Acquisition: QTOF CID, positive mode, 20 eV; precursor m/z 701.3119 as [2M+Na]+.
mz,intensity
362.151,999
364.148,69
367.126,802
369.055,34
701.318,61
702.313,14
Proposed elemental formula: C16H25N3O3S
